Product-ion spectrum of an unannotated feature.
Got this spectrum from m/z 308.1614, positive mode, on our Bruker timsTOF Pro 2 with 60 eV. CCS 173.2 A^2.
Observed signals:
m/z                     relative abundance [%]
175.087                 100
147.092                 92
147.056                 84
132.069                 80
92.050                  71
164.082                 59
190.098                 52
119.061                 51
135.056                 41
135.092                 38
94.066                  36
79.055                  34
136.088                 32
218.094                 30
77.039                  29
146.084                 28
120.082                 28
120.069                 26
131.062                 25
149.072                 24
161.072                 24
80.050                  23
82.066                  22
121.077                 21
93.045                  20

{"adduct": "[M+H]+", "formula": "C15H21N3O4", "groups": "carboxylic acid, carbamate, piperidine, imidazole", "name": "2-{1-[(cyclopropylmethoxy)carbonyl]piperidin-4-yl}-4-methyl-1H-imidazole-5-carboxylic acid", "smiles": "Cc1nc(C2CCN(C(=O)OCC3CC3)CC2)[nH]c1C(=O)O"}
